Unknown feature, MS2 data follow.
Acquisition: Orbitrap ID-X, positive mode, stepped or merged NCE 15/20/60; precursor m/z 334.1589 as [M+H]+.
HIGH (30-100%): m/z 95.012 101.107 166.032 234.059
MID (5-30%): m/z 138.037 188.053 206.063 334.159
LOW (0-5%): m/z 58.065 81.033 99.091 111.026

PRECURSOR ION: C17H24N3O2S+
FORMULA: C17H23N3O2S
RDBE: 8
SMILES: Cc1sc(NC(=O)c2ccco2)c(CN2CCN(C)CC2)c1C
